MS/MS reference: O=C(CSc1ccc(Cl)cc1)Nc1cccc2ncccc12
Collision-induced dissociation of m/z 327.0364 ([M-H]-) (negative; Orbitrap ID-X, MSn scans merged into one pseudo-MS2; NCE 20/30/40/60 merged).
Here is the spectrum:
Ion m/z, rel_int
327.036, 74
253.053, 3
200.017, 4
182.967, 37
174.038, 22
160.022, 33
156.988, 100
143.061, 32
142.972, 88
128.051, 5
121.012, 3
111.000, 5
71.968, 15
